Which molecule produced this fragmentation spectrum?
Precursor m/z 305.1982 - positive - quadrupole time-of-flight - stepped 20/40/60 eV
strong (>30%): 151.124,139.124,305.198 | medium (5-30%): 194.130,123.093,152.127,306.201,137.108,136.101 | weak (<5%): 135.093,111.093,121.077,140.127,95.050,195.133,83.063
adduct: [M+H]+
formula: C16H24N4O2
smiles: CCc1nn(C)c(CC)c1CNC(=O)NCc1ccoc1C
